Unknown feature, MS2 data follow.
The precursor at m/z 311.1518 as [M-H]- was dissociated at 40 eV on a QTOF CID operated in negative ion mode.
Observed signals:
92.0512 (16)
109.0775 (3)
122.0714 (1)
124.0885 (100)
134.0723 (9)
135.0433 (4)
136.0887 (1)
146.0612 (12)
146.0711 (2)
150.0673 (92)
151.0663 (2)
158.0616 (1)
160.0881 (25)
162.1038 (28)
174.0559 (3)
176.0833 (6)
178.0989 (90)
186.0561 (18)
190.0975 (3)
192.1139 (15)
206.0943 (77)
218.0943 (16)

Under [M-H]-, neutral M equals 311.1518 + 1.0073 = 312.1591 Da.
Formula: C17H20N4O2, +1.4 ppm, RDBE 10 (one of 30 candidates at 10 ppm).
Top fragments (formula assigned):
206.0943 C10H12N3O2-, loss of C7H7N
178.0989 C9H12N3O-, loss of C8H7NO
162.1038 C9H12N3-, loss of C8H7NO2
150.0673 C7H8N3O-, loss of C10H11NO
124.0885 C6H10N3-, loss of C11H9NO2
The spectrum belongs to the C17H20N4O2 compound CCc1[nH]nc(NC(=O)C2CC(=O)N(c3ccccc3)C2)c1C.
